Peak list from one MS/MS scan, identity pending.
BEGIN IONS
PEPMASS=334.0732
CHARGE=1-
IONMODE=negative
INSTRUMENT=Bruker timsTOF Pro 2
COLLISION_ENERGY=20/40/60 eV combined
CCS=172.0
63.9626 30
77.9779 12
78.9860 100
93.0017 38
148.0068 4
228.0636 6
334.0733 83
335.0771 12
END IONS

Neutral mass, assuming [M-H]-: 334.0732 + 1.0073 = 335.0805 Da.
Mass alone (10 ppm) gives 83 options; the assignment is C14H16F3NO3S, error +0.5 ppm, RDBE 6.
Fragment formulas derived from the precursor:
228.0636 C11H9F3NO-, loss of C3H6O2S
148.0068 C4H6NO3S-, loss of C10H9F3
93.0017 C2H5O2S-, loss of C12H10F3NO
78.9860 CH3O2S-, loss of C13H12F3NO
77.9779 CH2O2S-, loss of C13H13F3NO
63.9626 O2S-, loss of C14H15F3NO
Formula C14H16F3NO3S - structure CS(=O)(=O)CCNC(=O)C1(c2cccc(C(F)(F)F)c2)CC1.
Isomers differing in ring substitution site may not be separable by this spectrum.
